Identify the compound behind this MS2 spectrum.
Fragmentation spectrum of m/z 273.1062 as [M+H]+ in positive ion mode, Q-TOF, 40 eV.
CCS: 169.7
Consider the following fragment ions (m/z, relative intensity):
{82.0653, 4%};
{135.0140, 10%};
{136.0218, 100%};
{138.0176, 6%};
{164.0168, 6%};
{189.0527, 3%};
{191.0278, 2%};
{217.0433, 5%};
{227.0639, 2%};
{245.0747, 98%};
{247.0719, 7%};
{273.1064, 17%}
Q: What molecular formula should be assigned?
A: C15H16N2OS
Q: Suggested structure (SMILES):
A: O=C(c1cc2ccncc2s1)N1CCC2(CCC2)C1
Q: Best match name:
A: 6-{thieno[2,3-c]pyridine-2-carbonyl}-6-azaspiro[3.4]octane
